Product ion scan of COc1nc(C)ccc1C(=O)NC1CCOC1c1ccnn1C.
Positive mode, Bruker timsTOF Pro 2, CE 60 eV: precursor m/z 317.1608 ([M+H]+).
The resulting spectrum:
strong (>30%): 92.0504 [C6H6N+] 120.0452 [C7H6NO+] 150.0559 [C8H8NO2+]
medium (5-30%): 83.0616 [C4H7N2+] 94.0660 [C6H8N+] 95.0611 [C5H7N2+] 107.0374 151.0871 [C8H11N2O+]
CCS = 178.1
